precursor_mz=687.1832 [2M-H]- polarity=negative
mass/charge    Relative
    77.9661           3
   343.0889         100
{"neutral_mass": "344.0955", "formula": "C13H17FN4O4S", "smiles": "NC(=O)c1cc(NC(=O)C2CCN(S(N)(=O)=O)CC2)ccc1F", "instrument": "Bruker timsTOF Pro 2", "collision_energy": "20 eV", "ccs": "241.9"}
